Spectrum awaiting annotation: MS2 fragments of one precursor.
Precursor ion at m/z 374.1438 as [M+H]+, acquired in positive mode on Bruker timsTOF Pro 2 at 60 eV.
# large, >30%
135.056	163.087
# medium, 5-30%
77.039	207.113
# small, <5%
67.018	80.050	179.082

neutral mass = 373.1362
formula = C15H18F3N5O3
rdbe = 8
groups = amide; pyrazole; trifluoromethyl
smiles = CCn1nc(C(=O)NCc2nc(C(F)(F)F)no2)c2c1C(C)OC(C)C2
